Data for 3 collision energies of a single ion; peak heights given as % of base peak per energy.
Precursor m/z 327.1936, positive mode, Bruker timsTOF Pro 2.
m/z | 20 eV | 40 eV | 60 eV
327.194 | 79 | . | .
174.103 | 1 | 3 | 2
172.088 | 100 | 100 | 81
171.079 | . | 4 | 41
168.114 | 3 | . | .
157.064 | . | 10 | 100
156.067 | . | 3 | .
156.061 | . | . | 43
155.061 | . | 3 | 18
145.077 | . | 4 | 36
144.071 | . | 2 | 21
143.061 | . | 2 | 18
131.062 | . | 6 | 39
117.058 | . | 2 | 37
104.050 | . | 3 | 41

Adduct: [M+H]+
Formula: C17H22N6O
Smiles: CN1C(=O)NC2CN(Cc3cn(C)nc3-c3ccncc3)CCC21
